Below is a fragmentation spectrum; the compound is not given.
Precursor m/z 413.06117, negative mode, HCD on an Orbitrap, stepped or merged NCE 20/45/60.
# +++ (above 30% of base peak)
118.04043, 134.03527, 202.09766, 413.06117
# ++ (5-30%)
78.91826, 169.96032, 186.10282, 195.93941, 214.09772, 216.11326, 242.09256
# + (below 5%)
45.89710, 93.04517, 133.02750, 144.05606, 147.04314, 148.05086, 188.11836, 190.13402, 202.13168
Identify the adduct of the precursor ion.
[M-H]-
What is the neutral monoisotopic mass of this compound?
414.0691
Precursor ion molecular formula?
C19H18BrN4O2-
Write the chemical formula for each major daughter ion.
202.09766 C11H12N3O-; 134.03527 C6H4N3O-; 118.04043 C6H4N3-
Suggest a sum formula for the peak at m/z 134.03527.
C6H4N3O-
The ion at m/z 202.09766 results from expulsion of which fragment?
C8H6BrNO
Which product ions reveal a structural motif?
78.91826 = bromide
Candidate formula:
C19H19BrN4O2
How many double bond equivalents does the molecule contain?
12
Which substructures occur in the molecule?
amide; benzene ring; pyridine; imidazole; aryl bromide
Tentative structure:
O=C(Cn1c(=O)n(C2CCCC2)c2ncccc21)Nc1ccc(Br)cc1
Annotated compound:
N-(4-BROMOPHENYL)-2-{3-CYCLOPENTYL-2-OXO-1H,2H,3H-IMIDAZO[4,5-B]PYRIDIN-1-YL}ACETAMIDE
